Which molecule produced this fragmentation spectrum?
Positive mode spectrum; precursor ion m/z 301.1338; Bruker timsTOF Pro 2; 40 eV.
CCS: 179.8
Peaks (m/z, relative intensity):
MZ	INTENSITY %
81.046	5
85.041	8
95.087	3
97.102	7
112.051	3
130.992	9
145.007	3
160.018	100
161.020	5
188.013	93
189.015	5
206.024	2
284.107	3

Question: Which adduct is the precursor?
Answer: [M+H]+
Question: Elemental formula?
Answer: C12H20N4O3S
Question: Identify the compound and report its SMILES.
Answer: NS(=O)(=O)c1cnn(CC(=O)NC2CCCCCC2)c1
Question: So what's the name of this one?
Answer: N-cycloheptyl-2-(4-sulfamoyl-1H-pyrazol-1-yl)acetamide
